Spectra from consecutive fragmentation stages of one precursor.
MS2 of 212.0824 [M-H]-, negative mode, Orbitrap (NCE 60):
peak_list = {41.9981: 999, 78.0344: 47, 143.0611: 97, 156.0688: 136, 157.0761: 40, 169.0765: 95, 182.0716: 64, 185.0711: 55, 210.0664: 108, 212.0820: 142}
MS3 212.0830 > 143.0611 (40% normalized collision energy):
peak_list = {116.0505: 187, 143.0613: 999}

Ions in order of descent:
C12H10N3O- -(C3H3NO)-> C9H7N2-
FORMULA: C12H11N3O
CLASS: Organoheterocyclic compounds / Pyrrolopyridines
SMILES: O=C1NCCc2[nH]c(-c3ccncc3)cc21
